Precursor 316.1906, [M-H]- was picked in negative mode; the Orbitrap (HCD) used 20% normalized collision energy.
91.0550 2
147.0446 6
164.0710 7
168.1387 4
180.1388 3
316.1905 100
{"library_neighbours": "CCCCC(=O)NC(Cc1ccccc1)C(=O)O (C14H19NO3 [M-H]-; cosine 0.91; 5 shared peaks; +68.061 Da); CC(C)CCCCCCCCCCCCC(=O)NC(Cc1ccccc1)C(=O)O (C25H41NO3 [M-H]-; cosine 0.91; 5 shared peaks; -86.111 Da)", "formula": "C19H27NO3", "precursor_ion": "C19H26NO3-", "fragments": "168.1387 C10H18NO-, 164.0710 C9H10NO2-, 147.0446 C9H7O2-", "class": "Carboxylic acids and derivatives / Amino acids, peptides, and analogues", "smiles": "CC(C)C1CCC(C(=O)NC(Cc2ccccc2)C(=O)O)CC1", "name": "nateglinide"}
